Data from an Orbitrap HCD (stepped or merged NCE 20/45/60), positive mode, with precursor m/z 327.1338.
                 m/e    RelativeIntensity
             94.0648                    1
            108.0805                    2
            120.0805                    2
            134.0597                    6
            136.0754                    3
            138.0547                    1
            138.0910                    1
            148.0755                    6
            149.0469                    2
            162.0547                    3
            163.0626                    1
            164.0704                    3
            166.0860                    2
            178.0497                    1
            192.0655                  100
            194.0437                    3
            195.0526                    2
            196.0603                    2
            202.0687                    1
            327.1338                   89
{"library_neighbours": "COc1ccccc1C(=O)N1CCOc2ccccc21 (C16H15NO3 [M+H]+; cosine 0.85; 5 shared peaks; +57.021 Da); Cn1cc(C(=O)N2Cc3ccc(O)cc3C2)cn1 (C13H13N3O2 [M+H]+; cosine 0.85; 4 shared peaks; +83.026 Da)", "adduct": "[M+H]+", "formula": "C18H18N2O4", "fragments": "192.0655 C10H10NO3+; 148.0755 C9H10NO+; 134.0597 C8H8NO+", "name": "N-(4-acetylphenyl)-7-methoxy-5-oxo-1,2,3,5-tetrahydroindolizine-8-carboxamide", "smiles": "c1cc(NC(=O)c2c(OC)cc(=O)n3c2CCC3)ccc1C(C)=O"}
